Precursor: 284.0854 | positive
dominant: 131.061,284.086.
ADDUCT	[M+H]+
FORMULA	C15H13N3OS
RDBE	11
GROUPS	amide; thioether; benzene ring; pyridine; imidazole
SMILES	NC(=O)c1ccc(SCc2cn3ccccc3n2)cc1
INSTRUMENT	Bruker timsTOF Pro 2
COLLISION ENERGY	20 eV
CCS	160.7
